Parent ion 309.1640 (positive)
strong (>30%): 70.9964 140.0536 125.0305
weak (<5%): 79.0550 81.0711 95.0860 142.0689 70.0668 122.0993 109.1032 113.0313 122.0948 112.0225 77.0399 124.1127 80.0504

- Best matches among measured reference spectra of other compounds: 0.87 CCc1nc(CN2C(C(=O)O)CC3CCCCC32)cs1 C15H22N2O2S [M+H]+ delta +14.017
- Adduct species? [M+H]+
- Which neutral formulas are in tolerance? C13H25FN2O3S (-0.9 ppm), C16H24N2O2S (+2.8 ppm), C15H26ClFO3 (+4.1 ppm), C13H20N6O3 (-9.6 ppm); 26 CHNOPSFCl formulas within 10 ppm
- Formula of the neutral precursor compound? C16H24N2O2S
- Which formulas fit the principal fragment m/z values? 140.0536 C7H10NS+; 125.0305 C6H7NS+; 95.0860 C7H11+; 81.0711 C6H9+; 79.0550 C6H7+
- The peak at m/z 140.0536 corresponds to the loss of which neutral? C9H15NO2
- Structural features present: carboxylic acid, tertiary amine, pyrrolidine, thiazole
- In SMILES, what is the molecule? CCCc1nc(CN2C(C(=O)O)CC3CCCCC32)cs1
- Compound: 1-[(2-propyl-1,3-thiazol-4-yl)methyl]-octahydro-1H-indole-2-carboxylic acid
- Instrument: Bruker timsTOF Pro 2
- CE: 60 eV
- Collision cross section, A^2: 171.1
